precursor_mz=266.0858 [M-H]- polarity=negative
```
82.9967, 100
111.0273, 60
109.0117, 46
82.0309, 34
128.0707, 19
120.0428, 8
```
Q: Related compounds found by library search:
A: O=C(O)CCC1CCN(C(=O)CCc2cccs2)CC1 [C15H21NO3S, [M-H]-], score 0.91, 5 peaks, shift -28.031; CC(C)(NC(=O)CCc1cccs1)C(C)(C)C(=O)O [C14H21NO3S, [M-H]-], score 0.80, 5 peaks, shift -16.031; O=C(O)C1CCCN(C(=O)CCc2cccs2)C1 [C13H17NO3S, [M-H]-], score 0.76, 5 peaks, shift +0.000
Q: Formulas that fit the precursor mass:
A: C11H11F2N5O (-0.3 ppm), C13H17NO3S (+0.6 ppm), C7H18N5O2PS (+4.5 ppm); 19 CHNOPSFCl formulas within 10 ppm
Q: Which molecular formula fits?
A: C13H17NO3S
Q: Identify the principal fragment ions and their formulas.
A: 128.0707 C6H10NO2-, 111.0273 C6H7S-, 109.0117 C6H5S-, 82.9967 C4H3S-, 82.0309 C4H4NO-
Q: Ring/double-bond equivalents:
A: 6
Q: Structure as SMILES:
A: CC1(C(=O)O)CCN(C(=O)CCc2cccs2)C1
Q: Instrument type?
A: Bruker timsTOF Pro 2
Q: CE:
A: 60 eV
Q: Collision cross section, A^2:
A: 166.6
